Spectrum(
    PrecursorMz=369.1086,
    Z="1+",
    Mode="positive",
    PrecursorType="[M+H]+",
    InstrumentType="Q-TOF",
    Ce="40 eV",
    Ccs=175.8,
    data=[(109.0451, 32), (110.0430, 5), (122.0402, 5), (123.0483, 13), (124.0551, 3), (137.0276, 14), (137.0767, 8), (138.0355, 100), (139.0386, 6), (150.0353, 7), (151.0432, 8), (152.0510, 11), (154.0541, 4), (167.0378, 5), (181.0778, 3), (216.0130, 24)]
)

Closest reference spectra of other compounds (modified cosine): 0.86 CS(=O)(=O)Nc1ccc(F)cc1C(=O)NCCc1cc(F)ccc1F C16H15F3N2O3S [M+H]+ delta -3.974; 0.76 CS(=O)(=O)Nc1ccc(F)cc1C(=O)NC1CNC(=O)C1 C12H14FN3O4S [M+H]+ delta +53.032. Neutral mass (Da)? 368.1006. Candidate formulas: C16H17FN2O7 (-1.8 ppm), C17H18F2N2O3S (+1.9 ppm), C15H15F3N6S (-4.8 ppm), C14H22F2N2O3S2 (-7.2 ppm); 141 CHNOPSFCl formulas within 10 ppm. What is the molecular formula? C17H18F2N2O3S. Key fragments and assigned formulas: 216.0130 C8H7FNO3S+; 138.0355 C7H5FNO+; 122.0402 C7H5FN+; 109.0451 C7H6F+. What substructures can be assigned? amide; aniline nitrogen; sulfonamide; benzene ring; aryl fluoride. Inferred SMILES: CC(Cc1ccccc1F)NC(=O)c1cc(F)ccc1NS(C)(=O)=O.
